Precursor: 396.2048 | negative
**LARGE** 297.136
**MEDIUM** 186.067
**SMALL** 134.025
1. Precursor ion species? [M-H]-
2. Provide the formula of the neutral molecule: C21H27N5O3
3. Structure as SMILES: CC(C)CNC(=O)N1CCCC(C(=O)Nc2ccc(Oc3ncccn3)cc2)C1
4. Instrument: Bruker timsTOF Pro 2
5. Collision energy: 20/40/60 eV combined
6. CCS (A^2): 201.5
